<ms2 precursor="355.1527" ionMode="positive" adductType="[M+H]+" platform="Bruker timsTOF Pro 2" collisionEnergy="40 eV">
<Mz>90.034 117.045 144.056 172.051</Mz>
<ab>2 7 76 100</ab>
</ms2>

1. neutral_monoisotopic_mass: 354.1440
2. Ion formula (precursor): C17H19N6O3+
3. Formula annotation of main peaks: 172.051 C9H6N3O+, 144.056 C8H6N3+
4. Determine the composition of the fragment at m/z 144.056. C8H6N3+
5. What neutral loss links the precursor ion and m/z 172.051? C8H13N3O2
6. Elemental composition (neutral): C17H18N6O3
7. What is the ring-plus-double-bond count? 12
8. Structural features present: amide; benzene ring; morpholine
9. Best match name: (2R,3S)-2-methyl-3-(3-methyl-1,2,4-oxadiazol-5-yl)-4-[3-(1H-1,2,4-triazol-5-yl)benzoyl]morpholine
10. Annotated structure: Cc1noc(C2C(C)OCCN2C(=O)c2cccc(-c3ncn[nH]3)c2)n1
